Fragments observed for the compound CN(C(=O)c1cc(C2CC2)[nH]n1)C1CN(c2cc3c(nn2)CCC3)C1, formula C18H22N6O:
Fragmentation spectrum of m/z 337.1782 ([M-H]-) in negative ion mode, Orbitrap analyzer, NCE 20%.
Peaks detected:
[
107.0608	6% "C6H7N2-"
134.0717	17% "C7H8N3-"
164.0820	100% "C8H10N3O-"
202.0974	3% "C11H12N3O-"
337.1769	10% "C18H21N6O-"
]
